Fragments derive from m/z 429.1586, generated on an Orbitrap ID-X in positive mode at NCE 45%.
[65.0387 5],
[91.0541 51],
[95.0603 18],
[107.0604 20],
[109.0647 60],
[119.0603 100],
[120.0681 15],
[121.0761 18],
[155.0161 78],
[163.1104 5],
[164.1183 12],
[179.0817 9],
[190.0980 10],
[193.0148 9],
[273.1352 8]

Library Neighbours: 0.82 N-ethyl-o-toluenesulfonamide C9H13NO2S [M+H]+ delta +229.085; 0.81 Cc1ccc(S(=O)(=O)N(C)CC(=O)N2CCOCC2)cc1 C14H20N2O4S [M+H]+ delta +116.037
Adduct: [M+H]+
Neutral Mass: 428.1518
Candidate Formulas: C21H24N4O4S (-1.2 ppm), C22H30Cl2O4 (-1.8 ppm), C21H22ClFN6O (-3.4 ppm); 105 CHNOPSFCl formulas within 5 ppm
Formula: C21H24N4O4S
Precursor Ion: C21H25N4O4S+
Fragments: 155.0161 C7H7O2S+; 121.0761 C7H9N2+; 120.0681 C7H8N2+; 119.0603 C7H7N2+; 109.0647 C7H9O+; 107.0604 C6H7N2+; 95.0603 C5H7N2+; 91.0541 C7H7+
Smiles: Cc1ccc(S(=O)(=O)N2C(=O)CCC2C(=O)N2CCN(c3ccccn3)CC2)cc1
Name: 1-(4-METHYLBENZENESULFONYL)-5-[4-(PYRIDIN-2-YL)PIPERAZINE-1-CARBONYL]PYRROLIDIN-2-ONE
